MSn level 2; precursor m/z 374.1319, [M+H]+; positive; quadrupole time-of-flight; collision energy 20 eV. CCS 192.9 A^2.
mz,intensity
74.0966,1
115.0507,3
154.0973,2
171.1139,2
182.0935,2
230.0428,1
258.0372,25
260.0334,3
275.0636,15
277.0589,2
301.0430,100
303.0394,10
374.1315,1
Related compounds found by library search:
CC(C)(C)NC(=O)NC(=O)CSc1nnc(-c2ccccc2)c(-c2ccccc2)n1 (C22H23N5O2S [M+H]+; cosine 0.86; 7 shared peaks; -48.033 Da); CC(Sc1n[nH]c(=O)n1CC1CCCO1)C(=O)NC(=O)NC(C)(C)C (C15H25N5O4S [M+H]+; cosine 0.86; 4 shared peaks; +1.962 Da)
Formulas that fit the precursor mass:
C14H23N5O3S2 (+1.1 ppm), C10H23N5O8S (-5.7 ppm), C17H17ClFN7 (+7.6 ppm); 103 CHNOPSFCl formulas within 10 ppm
Which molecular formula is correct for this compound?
C14H23N5O3S2
Top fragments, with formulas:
301.0430 C10H13N4O3S2+; 275.0636 C9H15N4O2S2+; 258.0372 C9H12N3O2S2+; 115.0507 C4H7N2O2+
Top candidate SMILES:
CC(Sc1nnc(N2CCOCC2)s1)C(=O)NC(=O)NC(C)(C)C
